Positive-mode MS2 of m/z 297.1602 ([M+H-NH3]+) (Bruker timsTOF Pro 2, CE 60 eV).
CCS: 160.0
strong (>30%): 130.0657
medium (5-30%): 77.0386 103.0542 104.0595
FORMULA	C18H23N3O2
NAME	2-{1-[3-(1H-indol-1-yl)propanoyl]piperidin-2-yl}acetamide
SMILES	O=C(CCn1ccc2ccccc21)N1CCCCC1CC(N)=O
